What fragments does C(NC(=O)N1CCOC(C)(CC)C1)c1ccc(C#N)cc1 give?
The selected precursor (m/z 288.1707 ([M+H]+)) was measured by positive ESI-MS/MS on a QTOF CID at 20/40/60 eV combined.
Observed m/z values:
69.070 / 0.05 "C5H9+"
70.065 / 0.07 "C4H8N+"
74.060 / 0.05 "C3H8NO+"
86.096 / 0.02 "C5H12N+"
89.038 / 0.06 "C7H5+"
112.112 / 0.04 "C7H14N+"
116.050 / 0.13 "C8H6N+"
130.123 / 1.00 "C7H16NO+"
220.108 / 0.04 "C11H14N3O2+"
288.171 / 0.25 "C16H22N3O2+"
